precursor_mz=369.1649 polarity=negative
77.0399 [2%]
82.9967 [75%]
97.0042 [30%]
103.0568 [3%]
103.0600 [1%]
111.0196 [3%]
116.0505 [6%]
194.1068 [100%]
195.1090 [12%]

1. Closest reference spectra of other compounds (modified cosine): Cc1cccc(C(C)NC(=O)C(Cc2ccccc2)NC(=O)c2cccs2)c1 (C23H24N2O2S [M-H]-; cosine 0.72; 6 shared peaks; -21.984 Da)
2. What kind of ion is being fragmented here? [M-H]-
3. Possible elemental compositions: C21H26N2O2S (+1.8 ppm), C18H24F6O (-2.6 ppm), C10H24ClFN10O2 (-9.3 ppm); 77 CHNOPSFCl formulas within 10 ppm
4. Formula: C21H26N2O2S
5. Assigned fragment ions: 194.1068 C10H14N2O2-, 116.0505 C8H6N-, 82.9967 C4H3S-
6. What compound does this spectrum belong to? (2S)-N-(cyclohexylmethyl)-3-phenyl-2-[(thiophen-2-yl)formamido]propanamide
7. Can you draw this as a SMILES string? O=C(NC(Cc1ccccc1)C(=O)NCC1CCCCC1)c1cccs1
8. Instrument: Bruker timsTOF Pro 2
9. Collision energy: 60 eV
10. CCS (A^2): 192.2
